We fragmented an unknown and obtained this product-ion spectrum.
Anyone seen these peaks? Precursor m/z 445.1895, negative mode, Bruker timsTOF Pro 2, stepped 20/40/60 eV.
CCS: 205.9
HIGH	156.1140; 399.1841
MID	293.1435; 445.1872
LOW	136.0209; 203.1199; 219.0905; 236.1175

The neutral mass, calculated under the [M+HCOO]- assumption, is 445.1895 - 44.9982 = 400.1913 Da.
Mass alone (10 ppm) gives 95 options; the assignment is C21H25FN4O3, error +0.6 ppm, RDBE 11.
Taking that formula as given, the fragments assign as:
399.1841 C21H24FN4O3-, loss of formic acid from the adduct (CH2O2)
156.1140 C7H14N3O-, loss of C15H12FNO4
Verdict: CNC(=O)NC1CCN(C(=O)NCc2ccccc2Oc2cccc(F)c2)CC1 (formula C21H25FN4O3).
